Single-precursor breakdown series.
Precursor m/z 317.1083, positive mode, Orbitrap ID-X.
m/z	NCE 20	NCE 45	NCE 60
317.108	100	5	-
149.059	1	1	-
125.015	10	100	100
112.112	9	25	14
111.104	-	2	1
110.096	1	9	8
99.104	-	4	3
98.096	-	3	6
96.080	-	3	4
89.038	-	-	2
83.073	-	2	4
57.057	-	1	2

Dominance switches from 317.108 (C14H22ClN2O2S+) to 125.015 (C7H6Cl+) across the collision energy range.
1. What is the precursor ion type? [M+H]+
2. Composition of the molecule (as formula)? C14H21ClN2O2S
3. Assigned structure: CN1CCC(CNS(=O)(=O)Cc2ccccc2Cl)CC1
